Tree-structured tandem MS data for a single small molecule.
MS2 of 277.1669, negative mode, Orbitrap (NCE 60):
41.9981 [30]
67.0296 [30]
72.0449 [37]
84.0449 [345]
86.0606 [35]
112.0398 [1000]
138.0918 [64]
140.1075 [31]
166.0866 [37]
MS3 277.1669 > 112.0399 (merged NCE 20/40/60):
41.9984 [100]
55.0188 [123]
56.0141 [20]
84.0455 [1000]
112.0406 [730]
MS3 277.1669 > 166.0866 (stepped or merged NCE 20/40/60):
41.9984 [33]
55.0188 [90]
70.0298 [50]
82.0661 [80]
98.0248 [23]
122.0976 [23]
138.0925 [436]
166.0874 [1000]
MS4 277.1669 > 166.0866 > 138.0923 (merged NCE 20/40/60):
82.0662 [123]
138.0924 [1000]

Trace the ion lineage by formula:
C14H21N4O2- -(C9H15N3)-> C5H6NO2-
C14H21N4O2- -(C5H9N3)-> C9H12NO2- -(CO)-> C8H12NO-
{"adduct": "[M-H]-", "formula": "C14H22N4O2", "smiles": "c1cc(CN(C)C(=O)CCC(=O)NC2CCCC2)[nH]n1"}
